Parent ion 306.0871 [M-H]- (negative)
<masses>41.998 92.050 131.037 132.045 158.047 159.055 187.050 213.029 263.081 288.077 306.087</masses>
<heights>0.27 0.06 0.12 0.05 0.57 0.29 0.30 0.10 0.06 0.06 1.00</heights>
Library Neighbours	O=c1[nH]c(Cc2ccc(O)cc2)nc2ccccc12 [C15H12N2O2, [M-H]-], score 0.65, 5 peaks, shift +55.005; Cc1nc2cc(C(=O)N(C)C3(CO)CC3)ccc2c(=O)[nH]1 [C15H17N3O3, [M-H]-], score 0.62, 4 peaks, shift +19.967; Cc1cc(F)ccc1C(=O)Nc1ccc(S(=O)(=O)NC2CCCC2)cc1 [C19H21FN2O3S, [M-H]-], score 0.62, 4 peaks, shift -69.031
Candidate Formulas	C9H14F5N3O3 (-3.8 ppm), C17H13N3O3 (-4.3 ppm), C8H15FN7O3P (-4.6 ppm); 23 CHNOPSFCl formulas within 5 ppm
Formula	C17H13N3O3
Precursor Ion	C17H12N3O3-
Fragments	288.077 C17H10N3O2-, 263.081 C16H11N2O2-, 213.029 C11H5N2O3-, 187.050 C10H7N2O2-, 159.055 C9H7N2O-, 158.047 C9H6N2O-, 92.050 C6H6N-, 41.998 CNO-
Rdbe	13
Class	Anilides
Smiles	Nc1nc2cc3c(cc2cc1C(=O)Nc1ccccc1)OCO3
Name	6-amino-N-phenyl[1,3]dioxolo[4,5-g]quinoline-7-carboxamide
Instrument	Orbitrap ID-X
Collision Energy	merged NCE 20/30/60
